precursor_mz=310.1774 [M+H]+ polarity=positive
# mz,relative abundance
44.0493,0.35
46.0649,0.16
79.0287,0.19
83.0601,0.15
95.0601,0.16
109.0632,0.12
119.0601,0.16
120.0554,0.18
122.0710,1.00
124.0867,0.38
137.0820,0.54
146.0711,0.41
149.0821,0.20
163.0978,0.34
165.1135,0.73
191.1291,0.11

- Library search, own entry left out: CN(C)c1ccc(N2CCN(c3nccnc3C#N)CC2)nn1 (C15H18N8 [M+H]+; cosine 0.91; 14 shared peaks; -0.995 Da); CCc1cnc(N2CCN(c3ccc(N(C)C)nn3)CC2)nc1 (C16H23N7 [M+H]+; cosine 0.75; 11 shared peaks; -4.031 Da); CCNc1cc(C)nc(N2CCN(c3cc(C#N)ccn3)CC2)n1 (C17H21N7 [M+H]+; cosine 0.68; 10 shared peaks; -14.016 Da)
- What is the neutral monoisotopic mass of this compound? 309.1702
- what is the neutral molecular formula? C16H19N7
- What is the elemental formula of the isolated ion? C16H20N7+
- Elucidated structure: CN(C)c1ccc(N2CCN(c3cnccc3C#N)CC2)nn1
- Compound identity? 3-{4-[6-(dimethylamino)pyridazin-3-yl]piperazin-1-yl}pyridine-4-carbonitrile
- Instrument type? Orbitrap ID-X
- Energy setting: 60% (normalized)
